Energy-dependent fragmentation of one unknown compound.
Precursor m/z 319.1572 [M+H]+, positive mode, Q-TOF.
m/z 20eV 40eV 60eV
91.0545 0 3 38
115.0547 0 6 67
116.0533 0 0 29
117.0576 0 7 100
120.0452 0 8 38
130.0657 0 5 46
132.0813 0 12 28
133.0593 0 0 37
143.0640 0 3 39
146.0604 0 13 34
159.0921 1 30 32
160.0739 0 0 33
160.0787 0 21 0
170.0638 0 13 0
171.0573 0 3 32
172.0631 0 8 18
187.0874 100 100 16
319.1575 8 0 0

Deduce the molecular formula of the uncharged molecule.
C16H19FN4O2
Canonical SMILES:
COc1ccccc1-n1nccc1CN1CC(F)CC1C(N)=O
